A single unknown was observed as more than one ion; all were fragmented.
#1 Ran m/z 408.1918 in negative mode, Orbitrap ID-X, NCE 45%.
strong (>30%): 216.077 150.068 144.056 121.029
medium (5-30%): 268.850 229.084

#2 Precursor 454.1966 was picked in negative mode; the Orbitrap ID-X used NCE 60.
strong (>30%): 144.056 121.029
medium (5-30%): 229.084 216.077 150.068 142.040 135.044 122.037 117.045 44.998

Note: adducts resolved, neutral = 409.1991 from 408.1918 as [M-H]-, 409.1984 from 454.1966 as [M+HCOO]-.
- Candidate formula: C23H27N3O4
- What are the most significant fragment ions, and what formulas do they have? from the [M+HCOO]- precursor, 216.077 C11H10N3O2-; 144.056 C8H6N3-; 142.040 C8H4N3-; 135.044 C8H7O2-; 44.998 CHO2-
- Resolved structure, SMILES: CCOC(=O)c1nc(NCCc2ccc(OCC)c(OCC)c2)c2ccccc2n1
